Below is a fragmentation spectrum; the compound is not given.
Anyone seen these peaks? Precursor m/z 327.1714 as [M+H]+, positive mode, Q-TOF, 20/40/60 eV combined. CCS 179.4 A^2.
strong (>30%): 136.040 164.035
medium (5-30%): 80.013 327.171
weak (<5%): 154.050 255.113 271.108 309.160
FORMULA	C19H22N2O3
SMILES	Cc1ccc(N(CC(C)C)C(=O)c2ccc3c(n2)OCCO3)cc1
